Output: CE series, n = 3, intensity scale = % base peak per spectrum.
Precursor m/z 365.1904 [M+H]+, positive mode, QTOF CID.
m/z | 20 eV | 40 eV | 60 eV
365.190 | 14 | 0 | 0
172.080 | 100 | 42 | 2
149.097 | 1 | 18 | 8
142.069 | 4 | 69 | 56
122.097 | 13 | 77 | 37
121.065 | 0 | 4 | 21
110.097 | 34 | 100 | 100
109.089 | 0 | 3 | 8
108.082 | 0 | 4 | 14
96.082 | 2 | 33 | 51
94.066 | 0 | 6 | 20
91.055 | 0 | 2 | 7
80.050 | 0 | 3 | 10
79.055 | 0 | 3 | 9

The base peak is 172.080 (C8H14NOS+) when the collision energy is low and 110.097 (C7H12N+) when it is high.
Assign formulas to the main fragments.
172.080 C8H14NOS+, 149.097 C10H13O+, 142.069 C7H12NS+, 122.097 C8H12N+, 110.097 C7H12N+, 108.082 C7H10N+, 96.082 C6H10N+, 94.066 C6H8N+
State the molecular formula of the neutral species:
C19H28N2O3S
SMILES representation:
COc1cccc(C(C)(C)C(=O)N=S2(=O)CCCC3(CCCN3)C2)c1
Library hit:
2-(3-methoxyphenyl)-2-methyl-N-{7-oxo-7lambda6-thia-1-azaspiro[4.5]decan-7-ylidene}propanamide
